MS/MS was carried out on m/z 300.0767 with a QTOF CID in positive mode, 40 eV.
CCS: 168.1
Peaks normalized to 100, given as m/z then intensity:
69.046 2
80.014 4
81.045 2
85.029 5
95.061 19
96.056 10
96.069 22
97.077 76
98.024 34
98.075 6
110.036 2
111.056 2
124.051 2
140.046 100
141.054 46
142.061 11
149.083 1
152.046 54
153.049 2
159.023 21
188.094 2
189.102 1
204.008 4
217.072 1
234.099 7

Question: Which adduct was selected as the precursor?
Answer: [M+H]+
Question: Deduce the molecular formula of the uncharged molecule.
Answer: C10H13N5O4S
Question: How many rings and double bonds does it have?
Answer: 7
Question: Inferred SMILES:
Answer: Cc1n[nH]c(C)c1S(=O)(=O)Nc1cc(C(=O)O)n(C)n1
